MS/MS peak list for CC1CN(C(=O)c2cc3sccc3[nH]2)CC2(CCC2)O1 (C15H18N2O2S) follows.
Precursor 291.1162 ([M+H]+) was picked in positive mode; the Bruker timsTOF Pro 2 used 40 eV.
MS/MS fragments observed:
Large	150.0015 [C7H4NOS+]
Medium	142.1232 [C8H16NO+]; 124.1128 [C8H14N+]; 122.0065 [C6H4NS+]; 94.9957
Small	162.0378; 149.0303; 114.0919 [C6H12NO+]; 96.0816 [C6H10N+]
